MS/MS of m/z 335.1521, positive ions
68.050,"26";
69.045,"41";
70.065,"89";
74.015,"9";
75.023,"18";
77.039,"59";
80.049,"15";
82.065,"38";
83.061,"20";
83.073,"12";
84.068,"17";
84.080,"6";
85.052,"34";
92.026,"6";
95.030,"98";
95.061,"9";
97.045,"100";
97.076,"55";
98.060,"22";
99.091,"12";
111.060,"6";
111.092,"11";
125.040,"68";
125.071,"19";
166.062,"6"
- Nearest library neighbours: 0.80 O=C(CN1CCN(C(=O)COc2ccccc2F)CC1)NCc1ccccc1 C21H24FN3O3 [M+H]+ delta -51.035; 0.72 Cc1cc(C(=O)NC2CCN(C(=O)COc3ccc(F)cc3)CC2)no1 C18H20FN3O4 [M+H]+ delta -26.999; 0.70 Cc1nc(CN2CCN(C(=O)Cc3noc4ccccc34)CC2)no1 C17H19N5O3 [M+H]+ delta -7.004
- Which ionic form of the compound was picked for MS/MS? [M+H]+
- Which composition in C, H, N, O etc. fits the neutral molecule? C16H19FN4O3
- Which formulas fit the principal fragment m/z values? 125.040 C7H6FO+, 97.045 C6H6F+, 95.030 C6H4F+, 77.039 C6H5+, 70.065 C4H8N+
- Structure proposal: Cc1nc(CN2CCN(C(=O)COc3ccccc3F)CC2)no1
- Which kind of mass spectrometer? Bruker timsTOF Pro 2
- Collision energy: 60 eV
- CCS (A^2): 178.6
